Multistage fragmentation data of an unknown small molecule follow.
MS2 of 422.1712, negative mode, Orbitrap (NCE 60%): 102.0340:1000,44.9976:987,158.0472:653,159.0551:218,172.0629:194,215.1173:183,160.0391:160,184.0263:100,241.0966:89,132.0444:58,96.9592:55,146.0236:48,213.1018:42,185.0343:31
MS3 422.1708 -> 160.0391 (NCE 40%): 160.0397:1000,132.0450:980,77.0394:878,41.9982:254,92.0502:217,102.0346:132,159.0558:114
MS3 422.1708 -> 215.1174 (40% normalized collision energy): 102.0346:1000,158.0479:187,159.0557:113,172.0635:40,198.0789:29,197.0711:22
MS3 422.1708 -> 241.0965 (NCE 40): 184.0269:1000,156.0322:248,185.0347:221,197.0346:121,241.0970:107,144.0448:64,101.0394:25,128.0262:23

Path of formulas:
C23H24N3O5- -(C14H18N2O3)-> C9H6NO2-
C23H24N3O5- -(C10H9NO4)-> C13H15N2O-
C23H24N3O5- -(C9H11NO3)-> C14H13N2O2-
{"adduct": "[M+HCOO]-", "formula": "C22H23N3O3", "smiles": "CC(C)Cn1nc(CC(=O)NCC(=O)c2ccccc2)c2ccccc2c1=O", "name": "EiM08-38448"}
